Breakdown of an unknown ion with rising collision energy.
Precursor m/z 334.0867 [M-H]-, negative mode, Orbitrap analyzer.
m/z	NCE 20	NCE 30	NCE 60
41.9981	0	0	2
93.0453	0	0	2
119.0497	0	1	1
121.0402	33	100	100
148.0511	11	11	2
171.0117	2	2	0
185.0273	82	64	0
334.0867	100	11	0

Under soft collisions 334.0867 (C15H16N3O4S-) leads; under hard collisions 121.0402 (C6H5N2O-) leads.
- Assign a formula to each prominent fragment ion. 185.0273 C8H9O3S-; 148.0511 C7H6N3O-; 121.0402 C6H5N2O-
- Formula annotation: C15H17N3O4S
- Suggested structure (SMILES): COc1ccc(C)cc1S(=O)(=O)N1CCc2nc[nH]c(=O)c2C1
